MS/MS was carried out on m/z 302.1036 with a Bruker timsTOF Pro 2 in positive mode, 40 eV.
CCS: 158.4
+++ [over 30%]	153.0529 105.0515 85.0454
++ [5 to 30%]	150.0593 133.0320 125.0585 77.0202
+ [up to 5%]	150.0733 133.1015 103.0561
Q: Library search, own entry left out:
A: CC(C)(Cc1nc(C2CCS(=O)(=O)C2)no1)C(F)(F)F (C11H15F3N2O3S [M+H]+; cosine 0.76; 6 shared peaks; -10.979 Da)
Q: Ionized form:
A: [M+H]+
Q: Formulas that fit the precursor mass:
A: C9H13ClFN9 (-1.1 ppm), C11H18F3NO3S (+1.2 ppm), C12H11F4N5 (+4.2 ppm), C11H15F4NO4 (+8.6 ppm), C12H17FN3O3P (-9.4 ppm); 37 CHNOPSFCl formulas within 10 ppm
Q: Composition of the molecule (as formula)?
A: C11H18F3NO3S
Q: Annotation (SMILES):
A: S1(=O)(=O)CCC(C)(NC(=O)CC(C)(C)C(F)(F)F)C1
